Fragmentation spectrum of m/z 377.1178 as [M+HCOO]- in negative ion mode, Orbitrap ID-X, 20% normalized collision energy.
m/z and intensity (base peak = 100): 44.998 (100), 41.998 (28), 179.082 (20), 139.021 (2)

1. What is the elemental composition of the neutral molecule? C17H20N2O3S
2. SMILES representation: CCOc1ccc(NC(=O)NCCc2ccc(C(C)=O)s2)cc1
